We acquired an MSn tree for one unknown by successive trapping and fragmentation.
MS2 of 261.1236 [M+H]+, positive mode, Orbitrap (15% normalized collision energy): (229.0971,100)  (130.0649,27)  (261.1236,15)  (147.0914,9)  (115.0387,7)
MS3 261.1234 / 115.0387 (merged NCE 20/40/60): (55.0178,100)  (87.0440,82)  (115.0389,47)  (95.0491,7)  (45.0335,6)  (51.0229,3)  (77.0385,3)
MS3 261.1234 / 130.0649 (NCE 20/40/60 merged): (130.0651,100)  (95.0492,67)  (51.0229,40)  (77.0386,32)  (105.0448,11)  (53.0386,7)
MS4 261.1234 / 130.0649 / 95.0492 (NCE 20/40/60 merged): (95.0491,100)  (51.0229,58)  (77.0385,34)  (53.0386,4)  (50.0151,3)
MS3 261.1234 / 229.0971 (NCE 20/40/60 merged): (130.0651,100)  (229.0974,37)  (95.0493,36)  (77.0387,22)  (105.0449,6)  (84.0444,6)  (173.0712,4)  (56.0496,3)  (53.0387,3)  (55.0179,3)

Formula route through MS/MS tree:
C14H17N2O3+, minus C9H10N2 gives C5H7O3+
C14H17N2O3+, minus C5H9NO3 gives C9H8N+
C14H17N2O3+, minus CH4O gives C13H13N2O2+
FORMULA: C14H16N2O3
SMILES: COC(=O)CCC(=O)N1CCC(c2ccccc2)=N1
